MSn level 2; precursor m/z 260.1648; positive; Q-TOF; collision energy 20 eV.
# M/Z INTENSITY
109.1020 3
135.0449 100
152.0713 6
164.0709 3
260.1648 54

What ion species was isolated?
[M+H-H2O]+
Possible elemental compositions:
C16H23NO3 (+1.1 ppm), C10H24N5O2P (+4.8 ppm), C14H22F3NO (+9.9 ppm); 9 CHNOPSFCl formulas within 10 ppm
Deduce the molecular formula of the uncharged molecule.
C16H23NO3
Major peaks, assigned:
152.0713 C8H10NO2+; 135.0449 C8H7O2+
Rings/DBs:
6
Notes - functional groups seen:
amide, alcohol, methoxy, benzene ring
Q: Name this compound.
N-[(1-hydroxycycloheptyl)methyl]-2-methoxybenzamide
What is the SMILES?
COc1ccccc1C(=O)NCC1(O)CCCCCC1
